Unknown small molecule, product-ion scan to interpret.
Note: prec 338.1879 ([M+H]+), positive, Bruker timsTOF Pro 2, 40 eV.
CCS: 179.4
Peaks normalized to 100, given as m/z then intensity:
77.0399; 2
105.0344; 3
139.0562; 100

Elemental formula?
C17H24FN3O3
Propose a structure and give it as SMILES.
COc1ccc(CN(C)CC(=O)N2CCC(C(N)=O)CC2)cc1F
